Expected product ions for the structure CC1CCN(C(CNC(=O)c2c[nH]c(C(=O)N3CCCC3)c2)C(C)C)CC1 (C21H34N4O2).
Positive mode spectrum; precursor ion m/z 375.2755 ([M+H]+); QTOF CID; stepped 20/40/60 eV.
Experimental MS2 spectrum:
{375.276, 1000} [C21H35N4O2+],{120.009, 913} [C6H2NO2+],{191.082, 696} [C10H11N2O2+],{205.098, 380} [C11H13N2O2+],{276.171, 360} [C15H22N3O2+],{149.035, 158} [C7H5N2O2+],{137.035, 110} [C6H5N2O2+],{304.203, 67} [C17H26N3O2+],{208.108, 50} [C10H14N3O2+],{112.112, 48} [C7H14N+],{98.060, 46} [C5H8NO+],{100.113, 45} [C6H14N+].
